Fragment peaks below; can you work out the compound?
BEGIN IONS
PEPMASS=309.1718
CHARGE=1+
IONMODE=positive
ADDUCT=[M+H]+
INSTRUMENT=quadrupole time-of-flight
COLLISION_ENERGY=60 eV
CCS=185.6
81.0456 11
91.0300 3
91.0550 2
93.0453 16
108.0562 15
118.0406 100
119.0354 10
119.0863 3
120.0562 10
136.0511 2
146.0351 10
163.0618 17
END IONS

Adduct [M+H]+ -> M = 309.1718 - 1.0073 = 308.1645 Da
Accurate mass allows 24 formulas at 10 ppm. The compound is C18H20N4O (+2.6 ppm, 11 rings plus double bonds).
Going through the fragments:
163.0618 C7H7N4O+, loss of C11H14
146.0351 C7H4N3O+, loss of C11H17N
120.0562 C6H6N3+, loss of C12H15NO
119.0863 C9H11+, loss of C9H10N4O
118.0406 C6H4N3+, loss of C12H17NO
Fragment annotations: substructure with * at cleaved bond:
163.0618 *NC(=O)c1ccc2nncn2c1
146.0351 *C(=O)c1ccc2nncn2c1
120.0562 *c1ccc2nncn2c1
119.0863 *c1ccc(C(*)(C)C)cc1
Note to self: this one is CCc1ccc(C(C)(C)NC(=O)c2ccc3nncn3c2)cc1, C18H20N4O.
